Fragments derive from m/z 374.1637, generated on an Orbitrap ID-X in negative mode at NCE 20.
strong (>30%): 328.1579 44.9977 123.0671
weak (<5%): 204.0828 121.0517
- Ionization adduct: [M+HCOO]-
- Mass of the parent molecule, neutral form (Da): 329.1652
- Report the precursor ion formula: C18H21FN5O3-
- Give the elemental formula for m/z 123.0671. C5H7N4-
- Losses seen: CH2O2 (formic acid from the adduct) to 328.1579
- Best-fit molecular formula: C17H20FN5O
- Anyone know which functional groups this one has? urea; benzene ring; aryl fluoride
- Molecular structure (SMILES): O=C(NCC1(Cc2ccc(F)cc2)CC1)N1CCn2ncnc2C1
- Name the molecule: N-({1-[(4-fluorophenyl)methyl]cyclopropyl}methyl)-5H,6H,7H,8H-[1,2,4]triazolo[1,5-a]pyrazine-7-carboxamide
